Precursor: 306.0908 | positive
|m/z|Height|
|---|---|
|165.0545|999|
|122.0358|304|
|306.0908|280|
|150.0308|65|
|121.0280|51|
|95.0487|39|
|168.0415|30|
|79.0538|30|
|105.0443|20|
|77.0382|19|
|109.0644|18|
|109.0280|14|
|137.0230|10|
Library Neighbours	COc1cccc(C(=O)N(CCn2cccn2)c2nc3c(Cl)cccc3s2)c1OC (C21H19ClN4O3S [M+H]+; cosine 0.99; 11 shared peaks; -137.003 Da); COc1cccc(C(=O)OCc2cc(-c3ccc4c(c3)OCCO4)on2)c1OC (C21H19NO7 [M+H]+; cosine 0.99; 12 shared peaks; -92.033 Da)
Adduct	[M+H]+
Formula	C14H15N3O3S
Fragments	165.0545 C9H9O3+, 121.0280 C7H5O2+, 95.0487 C6H7O+
Smiles	COc1cccc(C(=O)Nc2nnc(C3CC3)s2)c1OC
Name	N-(5-cyclopropyl-1,3,4-thiadiazol-2-yl)-2,3-dimethoxybenzamide
Instrument	Orbitrap ID-X
Collision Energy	merged NCE 20/30/60
